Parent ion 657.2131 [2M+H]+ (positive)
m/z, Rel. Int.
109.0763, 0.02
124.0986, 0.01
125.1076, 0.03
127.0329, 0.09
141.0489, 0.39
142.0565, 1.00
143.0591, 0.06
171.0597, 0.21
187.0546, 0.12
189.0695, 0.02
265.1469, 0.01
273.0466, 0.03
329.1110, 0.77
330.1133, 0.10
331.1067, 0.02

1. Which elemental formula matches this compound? C13H20N4O2S2
2. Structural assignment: CCc1nc(NS(=O)(=O)c2cn(CC(C)C)cn2)sc1C
3. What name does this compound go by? N-(4-ethyl-5-methyl-1,3-thiazol-2-yl)-1-(2-methylpropyl)-1H-imidazole-4-sulfonamide
4. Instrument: Bruker timsTOF Pro 2
5. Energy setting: 60 eV
6. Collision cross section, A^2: 250.8
